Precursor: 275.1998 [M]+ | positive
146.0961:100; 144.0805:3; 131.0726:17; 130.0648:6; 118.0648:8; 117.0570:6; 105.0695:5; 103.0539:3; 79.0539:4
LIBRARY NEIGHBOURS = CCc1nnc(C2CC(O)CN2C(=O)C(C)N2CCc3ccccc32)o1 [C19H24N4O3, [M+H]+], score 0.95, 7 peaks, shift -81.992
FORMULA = C16H25N3O
FRAGMENTS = 146.0961 C10H12N+; 131.0726 C9H9N+; 130.0648 C9H8N+; 118.0648 C8H8N+; 117.0570 C8H7N+
SMILES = CCC(C)NC(=O)NCC(C)N1CCc2ccccc21
INSTRUMENT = Orbitrap ID-X
COLLISION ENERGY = NCE 60%
